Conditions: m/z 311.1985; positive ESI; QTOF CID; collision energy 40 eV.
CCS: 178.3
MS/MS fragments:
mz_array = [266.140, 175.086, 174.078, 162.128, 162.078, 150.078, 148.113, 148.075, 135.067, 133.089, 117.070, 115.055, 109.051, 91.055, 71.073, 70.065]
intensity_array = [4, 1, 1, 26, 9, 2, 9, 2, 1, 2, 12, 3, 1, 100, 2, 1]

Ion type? [M+H]+
Formula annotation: C17H22N6
Which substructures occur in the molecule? tertiary amine; aniline nitrogen; benzene ring; pyrimidine
Compound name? N-[2-(dimethylamino)-3-phenylpropyl]-5-methyl-[1,2,4]triazolo[1,5-a]pyrimidin-7-amine
Elucidated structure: c1ccccc1CC(CNc1cc(C)nc2ncnn12)N(C)C
